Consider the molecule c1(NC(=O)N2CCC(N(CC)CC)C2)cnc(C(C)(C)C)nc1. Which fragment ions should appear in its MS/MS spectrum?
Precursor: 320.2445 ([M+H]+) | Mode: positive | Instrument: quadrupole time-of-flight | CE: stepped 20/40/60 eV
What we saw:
dominant: 141.103 [C7H13N2O+] / 143.155 [C8H19N2+] / 169.134 [C9H17N2O+] / 178.098 [C9H12N3O+] / 320.245 [C17H30N5O+] | intermediate: 70.065 [C4H8N+] / 115.124 [C6H15N2+]
CCS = 188.0
